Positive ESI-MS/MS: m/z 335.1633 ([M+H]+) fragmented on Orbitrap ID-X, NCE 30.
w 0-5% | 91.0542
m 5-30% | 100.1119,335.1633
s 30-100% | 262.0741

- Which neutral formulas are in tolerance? C17H23ClN4O (0.0 ppm), C17H22F4O2 (+1.3 ppm), C12H20F2N6O3 (-1.4 ppm), C22H22O3 (-2.6 ppm), C15H28ClN2O2P (-5.0 ppm); 24 CHNOPSFCl formulas within 5 ppm
- Proposed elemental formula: C17H23ClN4O
- Substructure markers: 91.0542 = benzyl/tropylium
- How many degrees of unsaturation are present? 8
- Annotation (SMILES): CCN(CC)CCn1ncc(NCc2ccccc2)c(Cl)c1=O
